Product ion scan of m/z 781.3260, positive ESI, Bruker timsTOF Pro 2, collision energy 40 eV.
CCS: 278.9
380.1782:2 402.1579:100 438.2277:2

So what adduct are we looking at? [2M+Na]+. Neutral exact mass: 379.1678. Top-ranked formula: C17H25N5O3S. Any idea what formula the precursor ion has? C34H50N10NaO6S2+.
